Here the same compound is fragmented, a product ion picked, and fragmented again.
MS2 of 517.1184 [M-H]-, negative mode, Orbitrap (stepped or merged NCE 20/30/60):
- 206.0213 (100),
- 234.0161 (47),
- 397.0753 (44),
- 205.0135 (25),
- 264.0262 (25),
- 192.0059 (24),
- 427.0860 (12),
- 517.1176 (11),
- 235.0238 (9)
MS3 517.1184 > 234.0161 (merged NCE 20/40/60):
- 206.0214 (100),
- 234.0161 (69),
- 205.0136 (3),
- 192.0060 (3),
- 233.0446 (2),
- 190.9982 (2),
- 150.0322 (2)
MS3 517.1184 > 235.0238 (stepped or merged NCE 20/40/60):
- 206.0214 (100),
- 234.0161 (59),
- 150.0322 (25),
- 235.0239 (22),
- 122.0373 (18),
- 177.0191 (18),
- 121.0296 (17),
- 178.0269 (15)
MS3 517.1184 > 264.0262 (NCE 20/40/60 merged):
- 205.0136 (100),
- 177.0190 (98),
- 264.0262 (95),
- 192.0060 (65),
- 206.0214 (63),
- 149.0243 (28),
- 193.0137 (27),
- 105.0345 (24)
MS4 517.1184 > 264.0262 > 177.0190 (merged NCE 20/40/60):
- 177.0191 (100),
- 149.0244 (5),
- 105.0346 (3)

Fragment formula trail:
C21H25O15- -(C10H19O9)-> C11H6O6-
C21H25O15- -(C10H18O9)-> C11H7O6-
C21H25O15- -(C9H17O8)-> C12H8O7- -(C3H3O3)-> C9H5O4-
1. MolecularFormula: C21H26O15
2. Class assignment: Coumarin glycosides
3. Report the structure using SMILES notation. O(c1c(O)c(C2OC(CO)C(O)C(O)C2O)c(O)c2ccc(=O)oc12)C1OC(CO)C(O)C(O)C1O
